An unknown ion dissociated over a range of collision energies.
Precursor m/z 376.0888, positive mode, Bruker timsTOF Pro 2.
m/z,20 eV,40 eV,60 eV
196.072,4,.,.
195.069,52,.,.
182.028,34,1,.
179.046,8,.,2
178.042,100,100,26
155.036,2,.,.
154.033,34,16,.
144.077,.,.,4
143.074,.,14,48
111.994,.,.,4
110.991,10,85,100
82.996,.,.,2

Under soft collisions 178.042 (C10H9ClN+) leads; under hard collisions 110.991 (C5H3OS+) leads.
Question: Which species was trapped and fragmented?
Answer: [M+H]+
Question: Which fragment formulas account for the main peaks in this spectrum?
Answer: 195.069 C10H12ClN2+; 182.028 C8H8NO2S+; 178.042 C10H9ClN+; 154.033 C7H8NOS+; 143.074 C10H9N+; 110.991 C5H3OS+
Question: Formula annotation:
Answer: C18H18ClN3O2S
Question: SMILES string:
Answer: CC(NC(=O)c1cccs1)C(=O)NCCc1c[nH]c2ccc(Cl)cc12
